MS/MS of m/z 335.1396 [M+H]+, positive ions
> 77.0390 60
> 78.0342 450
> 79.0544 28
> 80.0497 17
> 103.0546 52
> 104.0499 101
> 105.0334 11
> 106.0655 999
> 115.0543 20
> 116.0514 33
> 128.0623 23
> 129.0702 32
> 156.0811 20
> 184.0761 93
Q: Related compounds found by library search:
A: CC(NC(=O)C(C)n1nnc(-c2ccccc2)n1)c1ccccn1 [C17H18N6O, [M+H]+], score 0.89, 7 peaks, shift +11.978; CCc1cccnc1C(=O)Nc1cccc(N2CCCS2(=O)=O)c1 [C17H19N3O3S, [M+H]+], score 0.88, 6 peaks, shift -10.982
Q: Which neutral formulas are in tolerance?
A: C13H24ClN4O2P (-0.6 ppm), C20H18N2O3 (+1.7 ppm), C17H25ClF2S (-3.1 ppm), C13H23FN4OS2 (+7.8 ppm), C10H19ClF4N6 (+8.2 ppm); 64 CHNOPSFCl formulas within 10 ppm
Q: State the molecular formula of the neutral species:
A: C20H18N2O3
Q: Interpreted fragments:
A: 106.0655 C7H8N+; 104.0499 C7H6N+; 78.0342 C5H4N+
Q: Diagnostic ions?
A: 77.0390 = phenyl
Q: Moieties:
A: ester, benzene ring, pyridine
Q: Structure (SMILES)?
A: CC(OC(=O)c1nc(-c2ccccc2)oc1C1CC1)c1ccccn1
Q: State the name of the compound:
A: 1-(pyridin-2-yl)ethyl 5-cyclopropyl-2-phenyl-1,3-oxazole-4-carboxylate
Q: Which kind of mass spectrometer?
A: Bruker timsTOF Pro 2
Q: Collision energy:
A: 60 eV
Q: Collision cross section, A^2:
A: 182.4
